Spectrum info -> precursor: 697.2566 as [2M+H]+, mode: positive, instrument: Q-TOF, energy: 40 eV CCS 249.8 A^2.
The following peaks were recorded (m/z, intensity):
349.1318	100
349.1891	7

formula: C16H20N4O3S
